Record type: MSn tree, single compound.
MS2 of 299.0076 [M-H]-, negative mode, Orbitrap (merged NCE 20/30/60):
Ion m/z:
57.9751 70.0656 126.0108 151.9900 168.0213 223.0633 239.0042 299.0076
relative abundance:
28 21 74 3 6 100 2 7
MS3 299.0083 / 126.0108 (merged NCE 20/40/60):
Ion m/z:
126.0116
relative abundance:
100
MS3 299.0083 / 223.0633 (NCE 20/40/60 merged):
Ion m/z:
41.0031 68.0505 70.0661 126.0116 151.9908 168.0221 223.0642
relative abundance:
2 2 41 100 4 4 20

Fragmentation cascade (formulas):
C12H12ClN2OS2-, minus C6H7NOS2 gives C6H5ClN-
- From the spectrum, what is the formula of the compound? C12H13ClN2OS2
- Structure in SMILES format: O=C(CCSC1=NCCS1)Nc1ccc(Cl)cc1
